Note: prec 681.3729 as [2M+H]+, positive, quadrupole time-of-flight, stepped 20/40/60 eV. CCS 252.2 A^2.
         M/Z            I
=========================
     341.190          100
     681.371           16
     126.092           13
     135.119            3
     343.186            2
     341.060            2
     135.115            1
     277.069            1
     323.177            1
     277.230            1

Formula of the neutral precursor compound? C17H28N2O3S. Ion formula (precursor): C34H57N4O6S2+. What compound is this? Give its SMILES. CC1(C)C2CCC13CS(=O)(=O)N(CC1CCNC(=O)CC1)C3C2.
